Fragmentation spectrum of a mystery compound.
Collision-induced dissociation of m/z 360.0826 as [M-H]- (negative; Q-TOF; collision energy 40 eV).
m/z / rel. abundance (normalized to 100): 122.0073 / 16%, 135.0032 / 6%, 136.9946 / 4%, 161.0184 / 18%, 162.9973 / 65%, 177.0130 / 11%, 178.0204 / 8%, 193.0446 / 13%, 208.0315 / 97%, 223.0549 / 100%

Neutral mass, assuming [M-H]-: 360.0826 + 1.0073 = 361.0899 Da.
Tolerance 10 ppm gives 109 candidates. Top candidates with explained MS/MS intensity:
C10H16N7O6P -0.3 ppm, 100%
C17H16FN3O3S +0.7 ppm, 100%
C13H15N9S2 +1.9 ppm, 100%
Explained-intensity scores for C17H16FN3O3S and C13H15N9S2 are indistinguishable; the molecular formula is C17H16FN3O3S (+0.7 ppm, RDBE 11).
Reading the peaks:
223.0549 C10H11N2O2S-, loss of C7H4FNO
193.0446 C9H9N2OS-, loss of C8H6FNO2
178.0204 C8H6N2OS-, loss of C9H9FNO2
177.0130 C8H5N2OS-, loss of C9H10FNO2
161.0184 C8H5N2S-, loss of C9H10FNO3
Likely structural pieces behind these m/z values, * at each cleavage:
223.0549 *c1sc2nc(COC)nc(OC)c2c1C
178.0204 *c1nc(OC)c2c(C)c(*)sc2n1
177.0130 *c1nc(OC)c2c(C)c(*)sc2n1
The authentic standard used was N-(4-fluorophenyl)-4-methoxy-2-(methoxymethyl)-5-methylthieno[2,3-d]pyrimidine-6-carboxamide, C17H16FN3O3S, SMILES COCc1nc(OC)c2c(C)c(C(=O)Nc3ccc(F)cc3)sc2n1.
Be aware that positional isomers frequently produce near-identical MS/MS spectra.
